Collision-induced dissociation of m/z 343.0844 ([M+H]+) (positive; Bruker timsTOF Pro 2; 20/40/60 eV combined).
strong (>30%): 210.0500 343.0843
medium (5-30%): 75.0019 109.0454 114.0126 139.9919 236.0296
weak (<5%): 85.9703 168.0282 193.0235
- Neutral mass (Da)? 342.0762
- Chemical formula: C14H13F3N4OS
- Give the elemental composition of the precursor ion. C14H14F3N4OS+
- To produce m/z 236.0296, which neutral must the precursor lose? C4H7F2N
- What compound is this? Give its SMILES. O=C(Nc1nnc(Cc2ccccc2F)s1)NC1(C(F)F)CC1
